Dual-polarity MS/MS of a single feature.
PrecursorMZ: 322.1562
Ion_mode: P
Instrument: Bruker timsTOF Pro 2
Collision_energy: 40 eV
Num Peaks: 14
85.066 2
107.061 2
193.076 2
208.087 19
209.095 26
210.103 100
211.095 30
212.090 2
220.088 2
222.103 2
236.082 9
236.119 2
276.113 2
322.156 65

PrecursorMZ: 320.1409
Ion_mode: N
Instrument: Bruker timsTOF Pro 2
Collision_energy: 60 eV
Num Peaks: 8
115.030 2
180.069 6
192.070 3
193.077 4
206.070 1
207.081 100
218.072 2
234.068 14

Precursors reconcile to 321.1489 from 322.1562 as [M+H]+, 321.1482 from 320.1409 as [M-H]-.
- Which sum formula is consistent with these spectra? C19H19N3O2
- Which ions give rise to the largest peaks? from the [M-H]- precursor, 234.068 C14H8N3O-; 193.077 C13H9N2-; 192.070 C13H8N2-
- Please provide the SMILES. O=C(Nc1ccc2[nH]c(-c3ccccc3)nc2c1)C1CCOCC1
